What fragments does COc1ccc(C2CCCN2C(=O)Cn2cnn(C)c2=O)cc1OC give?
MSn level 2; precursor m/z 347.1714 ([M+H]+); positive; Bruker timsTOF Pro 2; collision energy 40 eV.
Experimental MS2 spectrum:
intense (>30%)	112.051	160.088
moderate (5-30%)	140.046	145.065	159.081	176.084	191.107
faint (<5%)	121.065	137.060	144.057	151.076	161.060
CCS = 178.4
